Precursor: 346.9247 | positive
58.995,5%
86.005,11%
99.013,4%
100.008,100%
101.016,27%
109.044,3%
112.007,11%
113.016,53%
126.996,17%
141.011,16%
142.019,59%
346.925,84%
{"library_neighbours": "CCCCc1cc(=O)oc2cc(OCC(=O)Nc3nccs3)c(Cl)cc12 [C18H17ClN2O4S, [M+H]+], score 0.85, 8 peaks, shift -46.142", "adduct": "[M+H]+", "formula": "C11H8BrClN2O2S", "fragments": "142.019 C5H6N2OS+; 113.016 C4H5N2S+; 100.008 C3H4N2S+", "smiles": "O=C(COc1ccc(Cl)cc1Br)Nc1nccs1", "instrument": "Orbitrap ID-X", "collision_energy": "stepped or merged NCE 20/30/60"}
